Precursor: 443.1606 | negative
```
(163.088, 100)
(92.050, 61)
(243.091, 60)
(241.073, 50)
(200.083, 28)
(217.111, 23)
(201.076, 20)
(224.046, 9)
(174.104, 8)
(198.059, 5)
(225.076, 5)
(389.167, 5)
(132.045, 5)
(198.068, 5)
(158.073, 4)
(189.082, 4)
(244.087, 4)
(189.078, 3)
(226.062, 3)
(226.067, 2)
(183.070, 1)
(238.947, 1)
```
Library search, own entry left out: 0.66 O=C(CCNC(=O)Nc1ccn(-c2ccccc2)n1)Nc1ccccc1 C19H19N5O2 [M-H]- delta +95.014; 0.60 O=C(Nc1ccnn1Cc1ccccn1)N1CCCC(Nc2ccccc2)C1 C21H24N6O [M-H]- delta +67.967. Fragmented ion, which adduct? [M+Cl]-. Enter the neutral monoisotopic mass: 408.1910. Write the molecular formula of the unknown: C21H24N6O3. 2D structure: CCNC(=O)c1cccc(NC(=O)CCc2c(C)nc3c(C(N)=O)cnn3c2C)c1. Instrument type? Bruker timsTOF Pro 2. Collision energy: 60 eV. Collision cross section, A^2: 213.0.
